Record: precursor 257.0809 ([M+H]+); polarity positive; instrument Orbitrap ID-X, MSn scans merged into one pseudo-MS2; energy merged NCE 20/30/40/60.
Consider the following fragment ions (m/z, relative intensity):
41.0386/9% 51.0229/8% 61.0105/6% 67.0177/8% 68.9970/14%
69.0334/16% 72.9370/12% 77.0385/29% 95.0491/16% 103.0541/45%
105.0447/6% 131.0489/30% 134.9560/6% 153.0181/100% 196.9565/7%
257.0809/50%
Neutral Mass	256.0736
Precursor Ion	C15H13O4+
Fragments	153.0181 C7H5O4+; 131.0489 C9H7O+; 103.0541 C8H7+; 95.0491 C6H7O+; 77.0385 C6H5+
Diagnostic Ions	77.0385 = phenyl
Formula	C15H12O4
Rdbe	10
Class	Phenylpropanoids and polyketides / Linear 1,3-diarylpropanoids
Np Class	Shikimates and Phenylpropanoids; Flavonoids
Groups	ketone, phenol, benzene ring
Smiles	O=C(C=Cc1ccccc1)c1c(O)cc(O)cc1O
Name	Pinocembrin chalcone
